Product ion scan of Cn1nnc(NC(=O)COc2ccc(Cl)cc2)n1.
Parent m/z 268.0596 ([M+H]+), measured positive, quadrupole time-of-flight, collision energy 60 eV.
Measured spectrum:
+++, >30%:
75.023 [C6H3+]; 111.001 [C6H4Cl+]
++, 5-30%:
74.016 [C6H2+]; 77.039 [C6H5+]; 84.056; 99.055; 100.063 [C2H6N5+]
+, <5%:
84.984; 100.009 [C5H5Cl+]; 128.003; 139.007
Collision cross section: 161.1
